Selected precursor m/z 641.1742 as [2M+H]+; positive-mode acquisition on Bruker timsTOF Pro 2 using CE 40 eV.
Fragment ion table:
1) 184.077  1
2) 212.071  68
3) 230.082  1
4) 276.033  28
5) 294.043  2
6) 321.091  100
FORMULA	C15H16N2O4S
SMILES	CCNS(=O)(=O)c1ccc2c(c1)N(C(=O)c1ccoc1)CC2
